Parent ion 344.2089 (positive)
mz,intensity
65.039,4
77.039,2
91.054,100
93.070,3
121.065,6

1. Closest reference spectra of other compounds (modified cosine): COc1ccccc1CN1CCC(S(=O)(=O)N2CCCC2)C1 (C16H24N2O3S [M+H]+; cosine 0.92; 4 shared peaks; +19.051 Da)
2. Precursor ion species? [M+H]+
3. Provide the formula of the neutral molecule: C18H25N5O2
4. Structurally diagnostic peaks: 91.054 = benzyl/tropylium
5. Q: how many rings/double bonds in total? 9
6. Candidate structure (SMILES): COc1ccccc1CN(C)C(=O)c1nnn(C2CCNCC2)c1C
7. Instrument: Bruker timsTOF Pro 2
8. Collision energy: 60 eV
9. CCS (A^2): 182.4
